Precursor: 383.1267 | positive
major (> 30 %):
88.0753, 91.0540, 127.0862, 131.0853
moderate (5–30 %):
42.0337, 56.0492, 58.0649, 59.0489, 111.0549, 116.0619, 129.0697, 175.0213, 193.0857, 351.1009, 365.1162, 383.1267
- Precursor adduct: [M+H]+
- Assigned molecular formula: C17H22N2O6S
- Class-specific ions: 91.0540 = benzyl/tropylium
- Substructures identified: carboxylic acid; lactam; methoxy; sulfonamide; benzene ring
- Canonical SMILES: C1N(CCOC)C(=O)CN1S(=O)(=O)c1cc(C(=O)O)cc2c1CCCC2
- Which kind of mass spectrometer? Orbitrap ID-X
- CE: stepped or merged NCE 20/30/60
